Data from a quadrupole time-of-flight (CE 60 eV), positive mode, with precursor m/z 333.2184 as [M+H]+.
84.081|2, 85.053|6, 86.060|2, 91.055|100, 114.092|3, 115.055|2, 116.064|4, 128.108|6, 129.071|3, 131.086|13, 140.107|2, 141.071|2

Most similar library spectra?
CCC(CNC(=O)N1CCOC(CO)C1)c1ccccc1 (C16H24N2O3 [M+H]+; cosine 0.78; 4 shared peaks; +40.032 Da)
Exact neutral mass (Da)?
332.2100
Formulas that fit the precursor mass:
C17H33O4P (-1.6 ppm), C19H28N2O3 (+3.4 ppm), C12H25FN8O2 (+8.0 ppm); 19 CHNOPSFCl formulas within 10 ppm
Formula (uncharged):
C19H28N2O3
Fragmentation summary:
131.086 C10H11+; 128.108 C7H14NO+; 116.064 C9H8+; 91.055 C7H7+; 85.053 C4H7NO+
What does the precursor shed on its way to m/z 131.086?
C9H18N2O3
Which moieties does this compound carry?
amide, alcohol, tertiary amine, benzene ring, morpholine
Structure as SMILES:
CC(O)(CCc1ccccc1)C(=O)NCC1CN(C2CC2)CCO1
